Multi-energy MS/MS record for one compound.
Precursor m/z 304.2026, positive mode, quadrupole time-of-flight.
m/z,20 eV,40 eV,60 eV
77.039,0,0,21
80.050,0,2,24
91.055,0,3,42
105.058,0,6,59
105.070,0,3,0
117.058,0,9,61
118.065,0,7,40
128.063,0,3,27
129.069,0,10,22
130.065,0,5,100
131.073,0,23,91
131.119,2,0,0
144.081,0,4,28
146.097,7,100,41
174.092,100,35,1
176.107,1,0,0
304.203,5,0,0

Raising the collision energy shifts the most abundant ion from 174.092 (C11H12NO+) to 130.065 (C9H8N+).
{"adduct": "[M+H]+", "fragments": "174.092 C11H12NO+, 146.097 C10H12N+, 144.081 C10H10N+, 131.073 C9H9N+, 130.065 C9H8N+, 129.069 C10H9+, 128.063 C10H8+, 118.065 C8H8N+", "formula": "C17H25N3O2", "smiles": "CN(C)C1CN(C(=O)c2cc(C3CC3)[nH]c2C2CC2)CC1O"}
